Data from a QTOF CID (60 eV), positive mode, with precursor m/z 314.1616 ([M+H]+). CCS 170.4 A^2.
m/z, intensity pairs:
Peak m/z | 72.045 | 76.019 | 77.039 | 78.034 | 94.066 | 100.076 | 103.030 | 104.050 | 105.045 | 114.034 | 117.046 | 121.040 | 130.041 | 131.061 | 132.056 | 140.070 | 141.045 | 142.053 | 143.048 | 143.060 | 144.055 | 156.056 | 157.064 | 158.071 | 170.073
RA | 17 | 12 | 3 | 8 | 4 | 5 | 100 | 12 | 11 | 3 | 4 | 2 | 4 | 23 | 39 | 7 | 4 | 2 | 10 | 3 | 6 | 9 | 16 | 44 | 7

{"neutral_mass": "313.1539", "precursor_ion": "C16H20N5O2+", "fragments": "158.071 C9H8N3+, 132.056 C7H6N3+, 131.061 C8H7N2+, 105.045 C6H5N2+, 104.050 C7H6N+, 103.030 C6H3N2+, 76.019 C5H2N+, 72.045 C3H6NO+", "formula": "C16H19N5O2", "rdbe": "10", "groups": "amide, lactam, aniline nitrogen, nitrile, pyridine", "smiles": "n1c(C#N)cccc1N1CC(N2CC(C(=O)N(C)C)CC2=O)C1"}
